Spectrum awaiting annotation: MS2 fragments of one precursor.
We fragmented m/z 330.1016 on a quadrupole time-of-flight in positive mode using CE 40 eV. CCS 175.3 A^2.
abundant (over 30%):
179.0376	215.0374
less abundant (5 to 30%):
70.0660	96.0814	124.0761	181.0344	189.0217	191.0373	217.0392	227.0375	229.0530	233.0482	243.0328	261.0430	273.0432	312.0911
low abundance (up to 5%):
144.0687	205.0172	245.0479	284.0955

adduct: [M+H]+
neutral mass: 329.0931
precursor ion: C17H17ClN3O2+
formula: C17H16ClN3O2
smiles: O=C(Nc1ccc(Cl)c2cccnc12)C1CC(=O)N(C2CC2)C1
